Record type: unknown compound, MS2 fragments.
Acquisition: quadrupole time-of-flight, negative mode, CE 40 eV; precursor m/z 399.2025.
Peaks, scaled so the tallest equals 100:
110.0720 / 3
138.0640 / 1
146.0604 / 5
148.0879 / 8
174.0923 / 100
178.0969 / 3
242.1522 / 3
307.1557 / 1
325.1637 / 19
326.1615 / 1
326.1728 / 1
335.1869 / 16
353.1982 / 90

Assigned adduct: [M+HCOO]-. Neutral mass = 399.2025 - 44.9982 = 354.2043 Da.
Accurate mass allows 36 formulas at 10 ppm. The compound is C20H26N4O2 (-3.6 ppm, 10 rings plus double bonds).
Working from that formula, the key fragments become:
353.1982 C20H25N4O2-, loss of formic acid from the adduct (CH2O2)
335.1869 C20H23N4O-, loss of CH4O3
174.0923 C11H12NO-, loss of C10H15N3O3
148.0879 C8H10N3-, loss of C13H17NO4
146.0604 C9H8NO-, loss of C12H19N3O3
110.0720 C5H8N3-, loss of C16H19NO4
Product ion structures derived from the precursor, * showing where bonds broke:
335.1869 *C1CC(c2nncn2C)CC1CNC(=O)c1cccc(C2CCC2)c1
174.0923 *NC(=O)c1cccc(C2CCC2)c1
148.0879 *C1CC(c2nncn2C)CC1*
Which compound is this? 3-cyclobutyl-N-{[(1R,2R,4S)-2-hydroxy-4-(4-methyl-4H-1,2,4-triazol-3-yl)cyclopentyl]methyl}benzamide, C20H26N4O2, SMILES c1cc(C(=O)NCC2CC(c3nncn3C)CC2O)cc(C2CCC2)c1.
